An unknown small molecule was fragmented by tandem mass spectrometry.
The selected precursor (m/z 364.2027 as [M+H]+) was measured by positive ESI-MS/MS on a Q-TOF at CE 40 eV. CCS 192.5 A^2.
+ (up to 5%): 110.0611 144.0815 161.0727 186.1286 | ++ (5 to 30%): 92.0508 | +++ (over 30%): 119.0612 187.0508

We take [M+H]+, so the intact neutral weighs 364.2027 - 1.0073 = 363.1954 Da.
My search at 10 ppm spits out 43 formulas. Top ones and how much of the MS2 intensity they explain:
C15H25N9S +0.2 ppm, 100%
C19H26FN3O3 -1.1 ppm, 100%
C22H25N3O2 +2.1 ppm, 100%
C12H23F2N9O2 +3.2 ppm, 100%
C17H26ClN7 +4.4 ppm, 100%
Explained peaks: C22H25N3O2 ties C15H25N9S. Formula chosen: C22H25N3O2 (+2.1 ppm, RDBE 12).
Formulas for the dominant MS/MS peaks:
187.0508 C10H7N2O2+, loss of C12H19N
119.0612 C7H7N2+, loss of C15H19NO2
Substructures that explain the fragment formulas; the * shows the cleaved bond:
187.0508 *C(=O)c1cnc2ccc(C)cn2c1=O
All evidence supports C22H25N3O2 with the connectivity Cc1ccc2ncc(C(=O)Nc3c(C(C)C)cccc3C(C)C)c(=O)n2c1.
